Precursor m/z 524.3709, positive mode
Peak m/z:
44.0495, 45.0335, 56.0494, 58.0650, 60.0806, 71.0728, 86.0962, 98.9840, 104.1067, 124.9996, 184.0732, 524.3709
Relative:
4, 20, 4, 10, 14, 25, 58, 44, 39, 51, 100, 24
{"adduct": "[M]+", "formula": "C26H55NO7P+", "precursor_ion": "C26H55NO7P+", "fragments": "184.0732 C5H15NO4P+, 124.9996 C2H6O4P+, 104.1067 C5H14NO+, 98.9840 H4O4P+, 86.0962 C5H12N+, 71.0728 C4H9N+, 60.0806 C3H10N+, 45.0335 C2H5O+", "class": "Lipids and lipid-like molecules / Glycerophospholipids", "smiles": "CCCCCCCCCCCCCCCCCC(=O)OCC(O)COP(=O)(O)OCC[N+](C)(C)C", "instrument": "Orbitrap ID-X, MSn scans merged into one pseudo-MS2", "collision_energy": "NCE 20/30/40/60 merged"}
